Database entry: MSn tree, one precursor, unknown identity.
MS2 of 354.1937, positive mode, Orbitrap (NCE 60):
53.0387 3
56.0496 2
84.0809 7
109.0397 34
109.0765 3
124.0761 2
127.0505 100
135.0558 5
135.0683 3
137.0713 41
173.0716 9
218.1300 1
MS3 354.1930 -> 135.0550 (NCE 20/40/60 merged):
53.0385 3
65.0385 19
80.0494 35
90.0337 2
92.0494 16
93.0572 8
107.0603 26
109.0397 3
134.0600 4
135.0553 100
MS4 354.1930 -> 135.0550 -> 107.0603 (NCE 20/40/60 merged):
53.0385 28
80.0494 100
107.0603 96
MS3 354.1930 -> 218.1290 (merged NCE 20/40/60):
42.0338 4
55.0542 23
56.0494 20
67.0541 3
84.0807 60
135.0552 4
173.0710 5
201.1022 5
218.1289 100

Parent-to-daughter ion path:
C19H24N5O2+ -(C12H17N3O)-> C7H7N2O+ -(CO)-> C6H7N2+
C19H24N5O2+ -(C7H8N2O)-> C12H16N3O+
Question: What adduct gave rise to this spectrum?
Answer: [M+H]+
Question: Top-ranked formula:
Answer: C19H23N5O2
Question: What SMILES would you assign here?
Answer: CCn1nc(C)cc1C(=O)N1CCC(n2c(=O)[nH]c3ccccc32)CC1
Question: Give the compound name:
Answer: 1-[1-(1-ethyl-3-methyl-1H-pyrazole-5-carbonyl)piperidin-4-yl]-2,3-dihydro-1H-1,3-benzodiazol-2-one
